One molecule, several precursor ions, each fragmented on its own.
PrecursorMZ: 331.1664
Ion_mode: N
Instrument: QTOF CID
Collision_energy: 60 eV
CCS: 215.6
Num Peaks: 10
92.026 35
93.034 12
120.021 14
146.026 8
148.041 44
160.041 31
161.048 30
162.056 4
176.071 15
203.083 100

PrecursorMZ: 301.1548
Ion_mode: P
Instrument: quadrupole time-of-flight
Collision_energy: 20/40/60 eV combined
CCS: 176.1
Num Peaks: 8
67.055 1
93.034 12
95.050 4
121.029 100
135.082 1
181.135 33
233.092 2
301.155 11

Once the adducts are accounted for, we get 332.1737 from 331.1664 as [M-H]-, 332.1737 from 301.1548 as [M+H-CH3OH]+.
- Formula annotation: C18H24N2O4
- What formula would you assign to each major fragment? from the [M-H]- precursor, 203.083 C11H11N2O2-, 161.048 C9H7NO2-, 160.041 C9H6NO2-, 148.041 C8H6NO2-, 92.026 C6H4O-
- Can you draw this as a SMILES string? COC(C)(C(=O)N1CCN(C(=O)c2ccc(O)cc2)CC1)C1CC1
